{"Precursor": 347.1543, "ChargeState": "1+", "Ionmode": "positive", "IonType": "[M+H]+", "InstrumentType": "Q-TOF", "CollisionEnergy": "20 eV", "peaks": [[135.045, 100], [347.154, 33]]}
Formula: C17H22N4O2S
Precursor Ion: C17H23N4O2S+
Fragments: 135.045 C8H7O2+
Diagnostic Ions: 135.045 = methylenedioxybenzyl or methoxybenzoyl
Smiles: CCc1nsc(N2CCCN(C(=O)c3ccc(OC)cc3)CC2)n1
